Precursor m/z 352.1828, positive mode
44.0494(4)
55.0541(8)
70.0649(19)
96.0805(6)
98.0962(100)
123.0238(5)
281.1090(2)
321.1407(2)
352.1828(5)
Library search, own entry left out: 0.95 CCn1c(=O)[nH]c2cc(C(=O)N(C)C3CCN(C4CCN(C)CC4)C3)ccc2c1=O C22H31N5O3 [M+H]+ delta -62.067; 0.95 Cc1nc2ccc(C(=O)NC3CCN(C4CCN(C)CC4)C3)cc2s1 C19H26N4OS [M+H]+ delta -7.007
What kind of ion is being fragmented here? [M+H]+
What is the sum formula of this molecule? C21H22FN3O
What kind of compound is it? Indoles
2D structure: c1cc(F)ccc1C(=O)Nc1ccc2[nH]cc(C3CCN(C)CC3)c2c1
Which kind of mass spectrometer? Orbitrap ID-X
Which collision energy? NCE 45%
